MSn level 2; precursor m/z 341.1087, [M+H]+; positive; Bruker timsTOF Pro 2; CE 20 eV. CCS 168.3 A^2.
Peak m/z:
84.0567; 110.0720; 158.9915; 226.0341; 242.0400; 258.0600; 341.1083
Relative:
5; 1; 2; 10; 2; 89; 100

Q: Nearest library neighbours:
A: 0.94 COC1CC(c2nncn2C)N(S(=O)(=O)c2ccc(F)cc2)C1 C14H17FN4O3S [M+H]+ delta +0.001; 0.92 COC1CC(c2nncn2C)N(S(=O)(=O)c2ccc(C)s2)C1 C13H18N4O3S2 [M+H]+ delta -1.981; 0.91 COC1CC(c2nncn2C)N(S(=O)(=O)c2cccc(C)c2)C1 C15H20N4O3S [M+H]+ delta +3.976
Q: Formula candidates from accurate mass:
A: C14H17FN4O3S (+2.6 ppm), C10H16F3N6O2P (-3.0 ppm), C7H17F4N6O3P (-6.4 ppm), C14H20ClF3N2S (+7.8 ppm), C12H22ClF4O2P (+9.5 ppm); 89 CHNOPSFCl formulas within 10 ppm
Q: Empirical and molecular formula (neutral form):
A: C14H17FN4O3S
Q: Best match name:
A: 3-[(2S,4R)-1-(2-fluorobenzenesulfonyl)-4-methoxypyrrolidin-2-yl]-4-methyl-4H-1,2,4-triazole
Q: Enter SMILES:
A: O=S(=O)(c1ccccc1F)N1CC(OC)CC1c1nncn1C
